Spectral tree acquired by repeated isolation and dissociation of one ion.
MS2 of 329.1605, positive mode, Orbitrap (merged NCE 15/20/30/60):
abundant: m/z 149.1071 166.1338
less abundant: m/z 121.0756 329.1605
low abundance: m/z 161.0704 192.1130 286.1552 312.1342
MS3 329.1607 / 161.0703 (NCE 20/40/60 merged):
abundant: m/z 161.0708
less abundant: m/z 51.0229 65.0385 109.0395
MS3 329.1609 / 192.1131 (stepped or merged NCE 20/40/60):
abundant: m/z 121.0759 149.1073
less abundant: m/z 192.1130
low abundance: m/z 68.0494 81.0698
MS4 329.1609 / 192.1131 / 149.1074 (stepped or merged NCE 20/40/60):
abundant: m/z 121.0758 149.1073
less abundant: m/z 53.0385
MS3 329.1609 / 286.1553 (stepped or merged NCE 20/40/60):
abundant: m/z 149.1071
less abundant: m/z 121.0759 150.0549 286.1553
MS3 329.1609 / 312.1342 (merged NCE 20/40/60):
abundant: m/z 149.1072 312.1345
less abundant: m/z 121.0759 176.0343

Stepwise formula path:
C17H21N4O3+, minus C8H12N2O2 gives C9H9N2O+
C17H21N4O3+, minus C7H7NO2 gives C10H14N3O+, minus CHNO gives C9H13N2+
C17H21N4O3+, minus CHNO gives C16H20N3O2+
C17H21N4O3+, minus H3N gives C17H18N3O3+
adduct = [M+H]+
formula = C17H20N4O3
smiles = Cn1nc(CNC(=O)Nc2ccc3c(c2)OCO3)c2c1CCCC2
